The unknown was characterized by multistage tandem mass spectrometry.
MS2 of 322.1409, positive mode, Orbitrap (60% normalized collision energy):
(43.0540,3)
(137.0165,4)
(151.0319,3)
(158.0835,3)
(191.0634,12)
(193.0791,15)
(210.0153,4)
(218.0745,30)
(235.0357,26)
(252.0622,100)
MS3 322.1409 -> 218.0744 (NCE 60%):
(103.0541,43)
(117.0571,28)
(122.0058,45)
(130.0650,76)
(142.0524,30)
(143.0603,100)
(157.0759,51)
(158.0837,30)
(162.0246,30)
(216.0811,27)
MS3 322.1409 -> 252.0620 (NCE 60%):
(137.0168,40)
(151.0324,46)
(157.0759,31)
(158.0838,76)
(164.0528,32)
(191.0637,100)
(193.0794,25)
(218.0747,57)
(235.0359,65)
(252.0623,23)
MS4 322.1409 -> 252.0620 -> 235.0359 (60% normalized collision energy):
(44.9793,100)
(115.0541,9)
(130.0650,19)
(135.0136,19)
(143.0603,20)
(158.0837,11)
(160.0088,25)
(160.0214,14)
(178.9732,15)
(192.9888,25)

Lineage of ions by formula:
C16H24N3S2+ -(C5H12S)-> C11H12N3S+
C16H24N3S2+ -(C5H10)-> C11H14N3S2+ -(H3N)-> C11H11N2S2+
So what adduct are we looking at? [M+H]+. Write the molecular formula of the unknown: C16H23N3S2. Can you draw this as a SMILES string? CC(C)CCSc1nc(N)c2c3c(sc2n1)CC(C)CC3.
